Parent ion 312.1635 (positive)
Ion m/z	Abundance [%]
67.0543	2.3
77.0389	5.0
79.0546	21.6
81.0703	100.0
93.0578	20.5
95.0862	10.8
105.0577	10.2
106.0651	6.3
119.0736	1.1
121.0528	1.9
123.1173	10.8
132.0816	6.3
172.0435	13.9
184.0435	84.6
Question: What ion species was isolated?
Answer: [M+H]+
Question: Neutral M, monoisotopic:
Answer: 311.1555
Question: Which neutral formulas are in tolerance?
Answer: C13H26FNO4S (-1.4 ppm), C16H25NO3S (+2.3 ppm), C10H26N5O2PS (+5.6 ppm), C11H23F2N5OS (-9.4 ppm); 23 CHNOPSFCl formulas within 10 ppm
Question: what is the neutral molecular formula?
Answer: C16H25NO3S
Question: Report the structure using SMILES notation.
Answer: CS(=O)(=O)c1ccc(NCCCC2CCCCC2O)cc1
Question: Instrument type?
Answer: Bruker timsTOF Pro 2
Question: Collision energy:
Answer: 40 eV
Question: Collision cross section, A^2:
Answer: 182.9
